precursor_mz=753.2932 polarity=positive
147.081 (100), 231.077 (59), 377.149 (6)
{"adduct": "[2M+H]+", "formula": "C22H20N2O4", "precursor_ion": "C44H41N4O8+", "fragments": "377.149 C22H21N2O4+, 231.077 C12H11N2O3+, 147.081 C10H11O+", "smiles": "Cc1cccc2c1OCCC2NC(=O)c1ccc(NC(=O)c2ccco2)cc1", "name": "N-(4-{[(4S)-8-methyl-3,4-dihydro-2H-1-benzopyran-4-yl]carbamoyl}phenyl)furan-2-carboxamide", "instrument": "Bruker timsTOF Pro 2", "collision_energy": "40 eV", "ccs": "284.8"}
